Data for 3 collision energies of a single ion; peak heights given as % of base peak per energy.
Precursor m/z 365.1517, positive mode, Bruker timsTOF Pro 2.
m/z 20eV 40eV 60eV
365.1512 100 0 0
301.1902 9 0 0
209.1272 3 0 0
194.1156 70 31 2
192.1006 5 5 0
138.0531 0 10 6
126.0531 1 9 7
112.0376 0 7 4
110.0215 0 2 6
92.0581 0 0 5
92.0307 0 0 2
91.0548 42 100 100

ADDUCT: [M+H]+
FORMULA: C16H23F3N2O2S
NAME: 1-phenyl-N-{1-[1-(2,2,2-trifluoroethyl)piperidin-4-yl]ethyl}methanesulfonamide
SMILES: CC(NS(=O)(=O)Cc1ccccc1)C1CCN(CC(F)(F)F)CC1
